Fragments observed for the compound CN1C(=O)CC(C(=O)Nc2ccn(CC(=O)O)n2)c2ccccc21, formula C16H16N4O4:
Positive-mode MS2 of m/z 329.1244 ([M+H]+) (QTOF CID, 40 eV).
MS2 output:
Dominant (above 30% of base peak): 132.0811 [C9H10N+] 160.0762 [C10H10NO+]
Intermediate (5-30%): 96.0561 [C4H6N3+] 283.1194 [C15H15N4O2+]
Minor (below 5%): 117.0578 [C8H7N+] 142.0623 [C5H8N3O2+] 144.0811 [C10H10N+] 145.0527 [C7H5N4+] 146.0604 [C9H8NO+] 223.0986 [C13H11N4+] 224.1053
